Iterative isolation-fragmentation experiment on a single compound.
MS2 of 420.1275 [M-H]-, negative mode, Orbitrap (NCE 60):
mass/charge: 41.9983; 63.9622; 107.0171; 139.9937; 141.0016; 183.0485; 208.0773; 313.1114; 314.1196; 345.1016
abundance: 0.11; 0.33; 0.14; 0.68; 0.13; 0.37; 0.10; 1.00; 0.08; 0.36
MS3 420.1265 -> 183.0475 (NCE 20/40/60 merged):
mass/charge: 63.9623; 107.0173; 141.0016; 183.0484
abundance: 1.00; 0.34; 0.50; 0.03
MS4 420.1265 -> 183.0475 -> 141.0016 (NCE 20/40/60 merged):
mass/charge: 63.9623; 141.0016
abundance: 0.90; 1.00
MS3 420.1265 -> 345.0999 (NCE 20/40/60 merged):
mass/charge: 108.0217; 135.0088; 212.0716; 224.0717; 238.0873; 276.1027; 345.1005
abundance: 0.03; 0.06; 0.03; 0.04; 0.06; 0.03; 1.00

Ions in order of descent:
C24H22NO4S- -(C15H11NO2)-> C9H11O2S- -(C3H6)-> C6H5O2S-
Q: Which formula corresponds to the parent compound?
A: C24H23NO4S
Q: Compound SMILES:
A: Cc1ccc(NC(=O)c2ccc(S(=O)(=O)C(C)C)cc2)c(C(=O)c2ccccc2)c1
